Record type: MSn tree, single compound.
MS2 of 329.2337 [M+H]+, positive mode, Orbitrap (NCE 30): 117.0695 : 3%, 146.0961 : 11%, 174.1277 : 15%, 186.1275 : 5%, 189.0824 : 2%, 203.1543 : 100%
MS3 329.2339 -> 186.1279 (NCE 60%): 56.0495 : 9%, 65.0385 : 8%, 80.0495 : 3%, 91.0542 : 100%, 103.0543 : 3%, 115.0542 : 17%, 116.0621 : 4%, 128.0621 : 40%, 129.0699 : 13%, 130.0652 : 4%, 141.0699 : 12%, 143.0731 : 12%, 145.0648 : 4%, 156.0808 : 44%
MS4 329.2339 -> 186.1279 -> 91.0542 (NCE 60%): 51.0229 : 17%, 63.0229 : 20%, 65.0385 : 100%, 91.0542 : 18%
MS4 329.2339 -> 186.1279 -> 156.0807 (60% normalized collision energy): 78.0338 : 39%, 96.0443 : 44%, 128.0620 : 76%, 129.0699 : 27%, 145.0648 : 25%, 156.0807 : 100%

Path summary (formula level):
C19H29N4O+ -(C6H13N3O)-> C13H16N+ -(C6H9N)-> C7H7+
C19H29N4O+ -(C6H13N3O)-> C13H16N+ -(C2H6)-> C11H10N+
Question: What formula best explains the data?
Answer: C19H28N4O
Question: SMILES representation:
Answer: CC(c1nc(C(C)(C)C)no1)N1CC(CN)C(c2ccccc2)C1
